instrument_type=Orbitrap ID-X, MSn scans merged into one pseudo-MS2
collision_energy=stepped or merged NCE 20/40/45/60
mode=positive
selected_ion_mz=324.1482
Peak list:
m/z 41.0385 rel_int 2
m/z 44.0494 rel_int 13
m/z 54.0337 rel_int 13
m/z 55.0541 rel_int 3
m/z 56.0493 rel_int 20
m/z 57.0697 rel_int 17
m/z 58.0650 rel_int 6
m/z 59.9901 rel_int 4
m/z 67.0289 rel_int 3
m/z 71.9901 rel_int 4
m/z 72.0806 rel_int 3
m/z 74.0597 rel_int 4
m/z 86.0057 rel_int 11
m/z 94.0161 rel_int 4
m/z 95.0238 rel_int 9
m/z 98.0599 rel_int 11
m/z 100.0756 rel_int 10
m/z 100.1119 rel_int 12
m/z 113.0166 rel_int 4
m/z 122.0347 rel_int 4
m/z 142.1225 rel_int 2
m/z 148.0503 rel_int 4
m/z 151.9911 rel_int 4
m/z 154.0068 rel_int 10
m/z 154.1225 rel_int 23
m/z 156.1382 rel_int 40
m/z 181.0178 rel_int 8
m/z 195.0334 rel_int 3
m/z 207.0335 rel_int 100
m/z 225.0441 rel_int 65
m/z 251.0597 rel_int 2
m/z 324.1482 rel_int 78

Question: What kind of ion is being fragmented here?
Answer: [M+H]+
Question: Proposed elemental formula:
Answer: C14H21N5O2S
Question: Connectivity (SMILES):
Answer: CC(C)CN1CCOC(CNc2nnc(-c3ccon3)s2)C1
